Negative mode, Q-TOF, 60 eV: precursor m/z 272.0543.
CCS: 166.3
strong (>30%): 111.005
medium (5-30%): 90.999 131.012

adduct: [M-H]-
formula: C12H10F3NO3
smiles: C1C(C(=O)O)CCN1C(=O)c1ccc(F)c(F)c1F
name: 1-(2,3,4-trifluorobenzoyl)pyrrolidine-3-carboxylic acid
